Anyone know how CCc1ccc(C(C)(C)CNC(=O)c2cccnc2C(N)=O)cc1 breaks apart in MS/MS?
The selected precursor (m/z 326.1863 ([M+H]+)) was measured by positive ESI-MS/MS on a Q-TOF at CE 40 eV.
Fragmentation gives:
| m/z | rel. int. | ion |
|---|---|---|
| 91.0547 | 6 | C7H7+ |
| 93.0451 | 9 | C5H5N2+ |
| 119.0860 | 100 | C9H11+ |
| 121.0400 | 11 | C6H5N2O+ |
| 133.1016 | 9 | C10H13+ |
| 149.0349 | 38 | C7H5N2O2+ |
| 161.1329 | 10 | C12H17+ |
CCS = 179.2
